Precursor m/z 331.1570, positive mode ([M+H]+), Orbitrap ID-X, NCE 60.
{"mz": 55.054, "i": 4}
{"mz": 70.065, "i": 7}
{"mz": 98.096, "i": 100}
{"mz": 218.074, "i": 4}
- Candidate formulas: C19H23ClN2O (-0.5 ppm), C12H22F4N4S (-1.2 ppm), C9H26N6O3S2 (-3.2 ppm); 22 CHNOPSFCl formulas within 5 ppm
- What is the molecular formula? C19H23ClN2O
- Which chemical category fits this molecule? Substituted pyrroles
- Structural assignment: Cc1cc(C(=O)CN2CCCCC2)c(C)n1-c1ccc(Cl)cc1
